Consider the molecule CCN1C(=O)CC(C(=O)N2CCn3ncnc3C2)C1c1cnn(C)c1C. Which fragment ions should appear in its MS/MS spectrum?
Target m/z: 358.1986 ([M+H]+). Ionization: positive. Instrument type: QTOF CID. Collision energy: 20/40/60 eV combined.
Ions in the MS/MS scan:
{"mz": [94.065, 107.060, 109.076, 133.076, 135.092, 138.055, 149.071, 151.062, 152.119, 161.071, 163.087, 206.129, 234.124, 262.130, 313.142, 358.199], "relInt": [3, 3, 14, 14, 31, 3, 8, 5, 13, 22, 14, 25, 100, 21, 2, 3], "ann": ["C6H8N+", "C6H7N2+", "C6H9N2+", "C8H9N2+", "C8H11N2+", "C7H8NO2+", "C8H9N2O+", "C6H7N4O+", "C8H14N3+", "C9H9N2O+", "C9H11N2O+", "C11H16N3O+", "C12H16N3O2+", "C12H16N5O2+", "C15H17N6O2+", "C17H24N7O2+"]}
CCS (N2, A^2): 181.6
